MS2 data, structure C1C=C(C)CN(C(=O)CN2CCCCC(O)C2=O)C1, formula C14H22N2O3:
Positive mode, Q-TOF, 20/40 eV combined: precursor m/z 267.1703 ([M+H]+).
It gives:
70.0660:29[C4H8N+] 114.0921:43[C6H12NO+] 142.0882:30[C7H12NO2+] 170.0819:100[C8H12NO3+] 170.0855:14[C11H10N2+]
